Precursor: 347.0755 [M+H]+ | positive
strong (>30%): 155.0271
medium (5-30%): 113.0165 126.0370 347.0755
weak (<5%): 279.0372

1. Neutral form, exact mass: 346.0671
2. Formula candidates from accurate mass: C16H9F3N4O2 (+1.3 ppm), C12H14F4O7 (+1.9 ppm), C13H11ClN8O2 (-3.3 ppm), C14H14N6OS2 (+3.4 ppm); 60 CHNOPSFCl formulas within 5 ppm
3. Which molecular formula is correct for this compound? C14H14N6OS2
4. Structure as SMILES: CC(=O)Nc1nc(CSc2nnc(-c3ccncc3)n2C)cs1
5. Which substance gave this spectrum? N-[4-({[4-methyl-5-(pyridin-4-yl)-4H-1,2,4-triazol-3-yl]sulfanyl}methyl)-1,3-thiazol-2-yl]acetamide
6. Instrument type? Orbitrap ID-X
7. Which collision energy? NCE 20
